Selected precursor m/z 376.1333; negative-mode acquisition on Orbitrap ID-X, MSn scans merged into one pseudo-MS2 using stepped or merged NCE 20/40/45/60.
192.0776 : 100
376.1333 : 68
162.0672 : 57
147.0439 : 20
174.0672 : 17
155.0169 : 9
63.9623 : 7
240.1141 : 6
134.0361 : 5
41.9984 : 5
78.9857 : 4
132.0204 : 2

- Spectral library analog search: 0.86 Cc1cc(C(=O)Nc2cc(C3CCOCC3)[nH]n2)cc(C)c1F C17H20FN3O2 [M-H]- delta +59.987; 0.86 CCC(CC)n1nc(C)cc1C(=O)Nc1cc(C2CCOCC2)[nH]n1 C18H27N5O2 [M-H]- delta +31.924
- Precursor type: [M-H]-
- What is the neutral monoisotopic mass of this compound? 377.1409
- Formulas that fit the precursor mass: C18H23N3O4S (-0.9 ppm), C13H30Cl2N3O3P (+1.0 ppm), C13H26F3N3O2S2 (-3.4 ppm), C22H15N7 (+4.5 ppm), C18H20FN3O5 (+5.0 ppm); 52 CHNOPSFCl formulas within 5 ppm
- What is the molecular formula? C18H23N3O4S
- What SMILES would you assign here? CCc1ccc(S(C)(=O)=O)cc1C(=O)Nc1cc(C2CCOCC2)[nH]n1
